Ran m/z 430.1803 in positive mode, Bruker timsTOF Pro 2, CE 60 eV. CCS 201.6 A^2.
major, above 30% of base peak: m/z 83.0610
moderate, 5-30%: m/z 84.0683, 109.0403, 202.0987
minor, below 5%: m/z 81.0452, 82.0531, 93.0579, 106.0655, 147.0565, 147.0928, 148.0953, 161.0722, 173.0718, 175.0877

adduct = [M+H]+
neutral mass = 429.1722
fragments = 202.0987 C11H12N3O+, 109.0403 C5H5N2O+, 84.0683 C4H8N2+, 83.0610 C4H7N2+
formula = C22H27N3O4S
rdbe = 11
smiles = COc1cc(C)c(S(=O)(=O)Nc2c(C)n(C)n(-c3ccccc3)c2=O)cc1C(C)C
